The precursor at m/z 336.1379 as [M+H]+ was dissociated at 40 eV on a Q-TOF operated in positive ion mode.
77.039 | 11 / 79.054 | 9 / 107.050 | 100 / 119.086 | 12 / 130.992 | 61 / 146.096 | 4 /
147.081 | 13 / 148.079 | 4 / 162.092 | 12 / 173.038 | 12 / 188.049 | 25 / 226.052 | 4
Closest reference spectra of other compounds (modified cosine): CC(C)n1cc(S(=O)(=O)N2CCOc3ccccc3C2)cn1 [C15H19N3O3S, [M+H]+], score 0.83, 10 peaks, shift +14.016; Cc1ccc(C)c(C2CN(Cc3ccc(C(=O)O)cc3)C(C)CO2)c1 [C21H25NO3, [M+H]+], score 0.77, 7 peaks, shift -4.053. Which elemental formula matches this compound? C16H21N3O3S. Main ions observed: 162.092 C10H12NO+, 147.081 C10H11O+, 146.096 C10H12N+, 130.992 C3H3N2O2S+, 119.086 C9H11+, 107.050 C7H7O+, 79.054 C6H7+, 77.039 C6H5+. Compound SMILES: CC1CN(S(=O)(=O)c2cnn(C(C)C)c2)Cc2ccccc2O1.
